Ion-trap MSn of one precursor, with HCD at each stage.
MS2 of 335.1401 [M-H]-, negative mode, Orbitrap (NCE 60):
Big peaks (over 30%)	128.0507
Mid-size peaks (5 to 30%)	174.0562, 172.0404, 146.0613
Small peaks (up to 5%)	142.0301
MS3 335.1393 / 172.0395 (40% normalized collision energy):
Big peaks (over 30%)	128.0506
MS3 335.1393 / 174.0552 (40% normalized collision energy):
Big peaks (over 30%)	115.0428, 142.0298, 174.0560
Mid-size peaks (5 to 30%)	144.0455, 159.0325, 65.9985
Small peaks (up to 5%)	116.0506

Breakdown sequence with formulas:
C20H19N2O3-, minus C10H13NO gives C10H6NO2-
C20H19N2O3-, minus C10H11NO gives C10H8NO2-
FORMULA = C20H20N2O3
SMILES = COC(=O)c1cn(CC(=O)Nc2cccc(C)c2C)c2ccccc12
